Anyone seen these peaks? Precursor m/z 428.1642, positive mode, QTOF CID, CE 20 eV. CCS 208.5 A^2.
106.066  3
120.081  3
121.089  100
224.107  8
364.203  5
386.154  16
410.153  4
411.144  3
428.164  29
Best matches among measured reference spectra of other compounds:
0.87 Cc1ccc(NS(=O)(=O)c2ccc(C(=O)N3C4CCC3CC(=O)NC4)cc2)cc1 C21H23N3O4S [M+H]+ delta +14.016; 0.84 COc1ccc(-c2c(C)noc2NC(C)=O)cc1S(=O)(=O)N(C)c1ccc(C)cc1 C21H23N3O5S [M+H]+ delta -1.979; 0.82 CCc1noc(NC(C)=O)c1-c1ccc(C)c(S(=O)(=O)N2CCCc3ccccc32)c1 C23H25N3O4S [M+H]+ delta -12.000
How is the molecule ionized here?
[M+H]+
Possible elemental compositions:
C22H25N3O4S (+0.8 ppm), C24H23F2NO4 (-6.1 ppm), C19H27Cl2N5O2 (+6.4 ppm), C18H26F4NO4P (+7.9 ppm), C16H31FN3O3PS2 (+9.5 ppm); 167 CHNOPSFCl formulas within 10 ppm
Identify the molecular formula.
C22H25N3O4S
What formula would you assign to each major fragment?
410.153 C22H24N3O3S+, 386.154 C20H24N3O3S+, 121.089 C8H11N+
Neutral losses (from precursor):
H2O (water) to 410.153
Inferred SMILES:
Cc1ccc(NS(=O)(=O)c2ccc(C(=O)N3C4CCC3CC(=O)NC4)cc2)cc1C
